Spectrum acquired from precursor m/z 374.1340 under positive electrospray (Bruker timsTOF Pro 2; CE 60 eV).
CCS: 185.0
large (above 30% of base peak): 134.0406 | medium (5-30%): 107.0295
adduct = [M+H]+
formula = C19H20FN3O2S
rdbe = 11
smiles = N#Cc1ccc(F)c(CN2CCC(NS(=O)(=O)c3ccccc3)CC2)c1
